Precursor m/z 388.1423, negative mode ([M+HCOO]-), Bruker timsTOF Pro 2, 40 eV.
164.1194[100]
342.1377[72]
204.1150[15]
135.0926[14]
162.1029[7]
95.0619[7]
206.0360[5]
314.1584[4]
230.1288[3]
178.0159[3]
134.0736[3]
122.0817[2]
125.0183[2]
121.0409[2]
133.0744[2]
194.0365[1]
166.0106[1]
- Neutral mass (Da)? 343.1451
- Write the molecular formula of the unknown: C19H22ClN3O
- Elemental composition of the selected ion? C20H23ClN3O3-
- From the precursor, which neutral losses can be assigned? CH2O2 (formic acid from the adduct) to 342.1377
- Structure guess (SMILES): Cc1cc(C2CCCN(C(=O)C3CC3c3cccc(Cl)c3)C2)n[nH]1
